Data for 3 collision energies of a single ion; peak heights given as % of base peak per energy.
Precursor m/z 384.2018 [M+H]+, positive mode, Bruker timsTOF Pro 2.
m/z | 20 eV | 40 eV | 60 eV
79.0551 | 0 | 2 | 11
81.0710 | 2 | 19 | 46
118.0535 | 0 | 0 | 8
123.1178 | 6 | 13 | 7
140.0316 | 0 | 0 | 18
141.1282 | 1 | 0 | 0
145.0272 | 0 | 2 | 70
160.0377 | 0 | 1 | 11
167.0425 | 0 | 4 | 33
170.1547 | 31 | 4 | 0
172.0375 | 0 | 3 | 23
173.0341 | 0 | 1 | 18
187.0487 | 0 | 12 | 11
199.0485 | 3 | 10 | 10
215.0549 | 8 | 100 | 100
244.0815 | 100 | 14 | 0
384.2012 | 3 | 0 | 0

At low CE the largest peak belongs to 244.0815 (C9H9F3N5+); by high CE, 215.0549 (C8H6F3N4+) is largest.
Major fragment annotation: 244.0815 C9H9F3N5+; 215.0549 C8H6F3N4+; 170.1547 C10H20NO+; 145.0272 C7H4F3+; 123.1178 C9H15+; 81.0710 C6H9+
What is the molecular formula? C18H24F3N5O
Structural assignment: CC(CO)(NCc1nnnn1-c1ccc(C(F)(F)F)cc1)C1CCCCC1
